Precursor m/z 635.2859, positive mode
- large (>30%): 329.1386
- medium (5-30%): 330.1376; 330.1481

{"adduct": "[2M+Na]+", "formula": "C18H18N4O", "instrument": "Bruker timsTOF Pro 2", "collision_energy": "20 eV", "ccs": "249.4"}
